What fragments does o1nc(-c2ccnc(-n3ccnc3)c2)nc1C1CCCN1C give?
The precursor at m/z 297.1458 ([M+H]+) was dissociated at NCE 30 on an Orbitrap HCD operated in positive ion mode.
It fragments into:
strong (>30%): 84.0804 171.0663
medium (5-30%): 214.0723 297.1458
